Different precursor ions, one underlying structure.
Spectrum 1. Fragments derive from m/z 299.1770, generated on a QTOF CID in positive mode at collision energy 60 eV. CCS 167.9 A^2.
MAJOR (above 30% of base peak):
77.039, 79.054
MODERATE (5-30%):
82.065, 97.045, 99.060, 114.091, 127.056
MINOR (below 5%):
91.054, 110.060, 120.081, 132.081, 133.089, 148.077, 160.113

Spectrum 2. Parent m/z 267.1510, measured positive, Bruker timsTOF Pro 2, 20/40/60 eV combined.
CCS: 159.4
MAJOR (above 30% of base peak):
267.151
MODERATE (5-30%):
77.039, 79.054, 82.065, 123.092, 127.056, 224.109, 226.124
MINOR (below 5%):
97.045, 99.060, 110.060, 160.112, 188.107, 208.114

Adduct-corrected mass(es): 298.1697 from 299.1770 as [M+H]+, 298.1699 from 267.1510 as [M+H-CH3OH]+.
{"formula": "C15H23FN2O3", "fragments": "from the [M+H-CH3OH]+ precursor, 226.124 C12H17FNO2+; 224.109 C12H15FNO2+; 127.056 C7H8FO+; 79.054 C6H7+; 77.039 C6H5+", "smiles": "CNC(=O)C1(COC)CCCN1C(=O)C(F)=C1CCCC1"}
